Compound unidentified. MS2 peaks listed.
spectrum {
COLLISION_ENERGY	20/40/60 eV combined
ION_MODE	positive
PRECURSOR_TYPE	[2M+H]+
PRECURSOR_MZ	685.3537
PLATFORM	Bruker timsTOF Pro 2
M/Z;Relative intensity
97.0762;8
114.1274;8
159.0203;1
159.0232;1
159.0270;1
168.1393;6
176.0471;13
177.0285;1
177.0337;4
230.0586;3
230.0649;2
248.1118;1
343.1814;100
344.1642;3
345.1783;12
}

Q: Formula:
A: C15H26N4O3S
Q: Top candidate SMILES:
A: CCC1CCCCN1C(=O)CCNS(=O)(=O)c1cn(C)c(C)n1
